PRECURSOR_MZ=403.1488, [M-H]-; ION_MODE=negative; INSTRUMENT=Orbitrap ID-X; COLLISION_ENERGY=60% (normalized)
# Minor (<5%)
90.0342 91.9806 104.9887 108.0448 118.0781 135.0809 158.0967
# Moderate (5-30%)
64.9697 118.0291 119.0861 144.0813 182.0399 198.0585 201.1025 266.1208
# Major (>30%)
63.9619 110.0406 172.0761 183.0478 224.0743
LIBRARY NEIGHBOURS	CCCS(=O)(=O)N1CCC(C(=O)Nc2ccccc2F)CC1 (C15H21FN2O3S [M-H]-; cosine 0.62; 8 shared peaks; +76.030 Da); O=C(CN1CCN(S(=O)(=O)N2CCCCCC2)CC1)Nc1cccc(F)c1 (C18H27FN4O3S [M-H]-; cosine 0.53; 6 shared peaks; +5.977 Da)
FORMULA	C21H25FN2O3S
FRAGMENTS	224.0743 C11H14NO2S-, 183.0478 C9H11O2S-, 172.0761 C11H10NO-, 110.0406 C6H5FN-, 63.9619 O2S-
SMILES	Cc1cc(C)c(S(=O)(=O)N2CCCC(C(=O)Nc3ccccc3F)C2)c(C)c1
